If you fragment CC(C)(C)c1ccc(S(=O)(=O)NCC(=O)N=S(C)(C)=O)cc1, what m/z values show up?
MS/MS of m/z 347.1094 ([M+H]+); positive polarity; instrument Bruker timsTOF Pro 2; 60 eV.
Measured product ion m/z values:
63.986	4 H2NOS+
77.039	5 C6H5+
78.014	3
79.009	4 CH5NOS+
79.055	7 C6H7+
91.055	35
93.070	4
94.032	100 C2H8NOS+
105.070	40
115.055	8 C9H7+
117.070	7 C9H9+
118.077	6 C9H10+
120.011	3 C3H6NO2S+
131.086	5 C10H11+
133.101	19 C10H13+
161.107	3
CCS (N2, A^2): 186.6
